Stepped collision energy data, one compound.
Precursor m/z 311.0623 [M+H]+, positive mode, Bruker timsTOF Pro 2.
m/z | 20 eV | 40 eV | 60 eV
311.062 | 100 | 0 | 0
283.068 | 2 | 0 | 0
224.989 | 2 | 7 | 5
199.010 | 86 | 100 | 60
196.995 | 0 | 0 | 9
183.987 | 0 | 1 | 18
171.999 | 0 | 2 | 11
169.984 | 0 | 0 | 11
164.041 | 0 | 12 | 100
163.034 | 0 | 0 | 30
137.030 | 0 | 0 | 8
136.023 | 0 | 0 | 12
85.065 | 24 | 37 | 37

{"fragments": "199.010 C8H8ClN2S+; 183.987 C10H2NOS+; 169.984 C7H5ClNS+; 85.065 C5H9O+", "formula": "C14H15ClN2O2S", "smiles": "Cc1ccc(Cl)c2sc(NC(=O)C3OCCC3C)nc12", "name": "rac-(2R,3S)-N-(7-chloro-4-methyl-1,3-benzothiazol-2-yl)-3-methyloxolane-2-carboxamide"}
